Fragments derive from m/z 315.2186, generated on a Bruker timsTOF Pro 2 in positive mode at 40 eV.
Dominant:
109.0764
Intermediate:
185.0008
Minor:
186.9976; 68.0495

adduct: [M+H]+
neutral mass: 314.2107
candidate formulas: C18H26N4O (+2.1 ppm), C17H31ClN2O (-3.7 ppm), C13H26F4N4 (+6.2 ppm), C11H23FN10 (+7.0 ppm), C15H30N4OS (-8.6 ppm); 13 CHNOPSFCl formulas within 10 ppm
formula: C18H26N4O
fragments: 109.0764 C6H9N2+, 68.0495 C4H6N+
smiles: CCOc1ccccc1N1CCN(Cc2cn(C)nc2C)CC1
